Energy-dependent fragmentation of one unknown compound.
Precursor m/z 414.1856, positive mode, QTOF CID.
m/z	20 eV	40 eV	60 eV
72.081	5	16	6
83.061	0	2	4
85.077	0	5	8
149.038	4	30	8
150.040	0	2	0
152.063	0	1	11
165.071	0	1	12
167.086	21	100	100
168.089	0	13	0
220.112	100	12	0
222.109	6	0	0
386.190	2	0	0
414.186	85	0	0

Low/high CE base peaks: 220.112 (C16H14N+) / 167.086 (C13H11+).
What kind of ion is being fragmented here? [M+H]+
Fragment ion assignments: 220.112 C16H14N+, 167.086 C13H11+, 165.071 C13H9+, 152.063 C12H8+, 72.081 C4H10N+
Neutral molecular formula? C22H27N3O3S
Candidate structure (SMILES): O=C(Cc1ccc(-c2ccccc2)cc1)N1CCN(S(=O)(=O)N2CCCC2)CC1
